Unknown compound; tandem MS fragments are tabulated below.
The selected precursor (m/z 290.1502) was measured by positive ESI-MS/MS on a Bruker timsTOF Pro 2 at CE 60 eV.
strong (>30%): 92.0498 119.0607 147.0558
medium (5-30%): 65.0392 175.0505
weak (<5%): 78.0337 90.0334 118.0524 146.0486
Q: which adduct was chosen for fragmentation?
[M+H]+
Elemental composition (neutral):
C15H19N3O3
Top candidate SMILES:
CC1CN(C(=O)c2ccc3c(c2)[nH]c(=O)n3C)CC(C)O1
